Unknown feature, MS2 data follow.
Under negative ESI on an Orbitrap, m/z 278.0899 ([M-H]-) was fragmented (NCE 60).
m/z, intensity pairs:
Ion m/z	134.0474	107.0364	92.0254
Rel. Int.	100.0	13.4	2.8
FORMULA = C11H13N5O4
NP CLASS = Carbohydrates / Nucleosides / Purine nucleos(t)ides
SMILES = C=C1OC(CO)(n2cnc3c(N)ncnc32)C(O)C1O
NAME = decoyinine
